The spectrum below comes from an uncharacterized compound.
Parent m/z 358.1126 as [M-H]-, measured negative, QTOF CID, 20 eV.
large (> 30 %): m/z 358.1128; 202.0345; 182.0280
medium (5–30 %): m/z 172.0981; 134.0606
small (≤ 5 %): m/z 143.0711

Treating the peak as [M-H]- leaves a neutral of 358.1126 + 1.0073 = 359.1199 Da.
The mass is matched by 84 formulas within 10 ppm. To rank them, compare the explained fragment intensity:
C12H21N7O2S2 +0.2 ppm, 100%
C16H22FNO5S -1.1 ppm, 100%
C17H15F2N5O2 +1.4 ppm, 100%
C11H17N7O7 +2.6 ppm, 100%
Same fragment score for C16H22FNO5S and C11H17N7O7; reported formula C16H22FNO5S (error -1.1 ppm, RDBE 6).
Breaking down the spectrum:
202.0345 C8H9FNO2S-, loss of C8H12O3
182.0280 C8H8NO2S-, loss of C8H13FO3
172.0981 C8H14NO3-, loss of C8H7FO2S
134.0606 C8H8NO-, loss of C8H13FO4S
Bond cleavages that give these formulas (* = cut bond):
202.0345 *NS(=O)(=O)Cc1ccc(C)cc1F
182.0280 *NS(=O)(=O)Cc1ccc(C)cc1*
172.0981 *NCC(C(=O)O)C1CCOCC1
Structure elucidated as c1cc(C)cc(F)c1CS(=O)(=O)NCC(C(=O)O)C1CCOCC1; its formula is C16H22FNO5S.
